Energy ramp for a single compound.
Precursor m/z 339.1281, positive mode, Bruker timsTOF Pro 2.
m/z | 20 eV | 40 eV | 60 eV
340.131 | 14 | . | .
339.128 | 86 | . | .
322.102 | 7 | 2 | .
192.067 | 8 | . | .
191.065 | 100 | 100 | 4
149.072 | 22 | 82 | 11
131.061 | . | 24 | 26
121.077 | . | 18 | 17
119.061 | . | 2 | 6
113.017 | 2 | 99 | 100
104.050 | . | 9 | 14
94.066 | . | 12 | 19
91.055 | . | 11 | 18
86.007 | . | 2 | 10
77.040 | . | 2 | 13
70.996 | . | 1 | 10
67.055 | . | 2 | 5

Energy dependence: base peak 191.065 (C10H11N2S+) at low CE -> 113.017 (C4H5N2S+) at high CE.
{"adduct": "[M+H]+", "fragments": "191.065 C10H11N2S+, 149.072 C8H9N2O+, 131.061 C8H7N2+, 121.077 C7H9N2+, 113.017 C4H5N2S+, 104.050 C7H6N+, 91.055 C7H7+, 77.040 C6H5+", "formula": "C18H18N4OS", "smiles": "CC(C)c1ncncc1C(=O)Nc1nc(Cc2ccccc2)cs1"}
